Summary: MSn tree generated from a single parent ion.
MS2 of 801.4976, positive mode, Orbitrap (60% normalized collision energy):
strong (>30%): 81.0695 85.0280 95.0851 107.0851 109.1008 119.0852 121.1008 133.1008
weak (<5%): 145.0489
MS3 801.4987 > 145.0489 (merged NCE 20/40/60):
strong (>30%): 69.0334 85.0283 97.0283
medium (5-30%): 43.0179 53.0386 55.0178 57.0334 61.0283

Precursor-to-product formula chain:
C42H73O14+ -(C36H64O10)-> C6H9O4+
Name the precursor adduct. [M+H]+. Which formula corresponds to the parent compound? C42H72O14. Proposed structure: C1(O)C(O)C(CO)OC(OC2C(OC(CCC(C)C3CCC4(C)C5CC=C6C(CCC(O)C6(C)C)C5(C)C(O)CC34C)C(C)(C)O)OC(CO)C(O)C2O)C1O. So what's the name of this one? Mogroside II-A.
